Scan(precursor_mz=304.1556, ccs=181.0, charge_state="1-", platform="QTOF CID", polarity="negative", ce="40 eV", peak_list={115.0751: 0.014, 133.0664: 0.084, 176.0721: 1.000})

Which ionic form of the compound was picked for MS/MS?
[M-H]-
Computed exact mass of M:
305.1627
What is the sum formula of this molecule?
C17H23NO4
State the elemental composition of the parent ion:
C17H22NO4-
Formula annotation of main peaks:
176.0721 C10H10NO2-; 133.0664 C9H9O-
Loss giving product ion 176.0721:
C7H12O2
Sum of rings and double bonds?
7
Elucidated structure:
CCC(CC)(CNC(=O)c1ccc2c(c1)CCOC2)C(=O)O
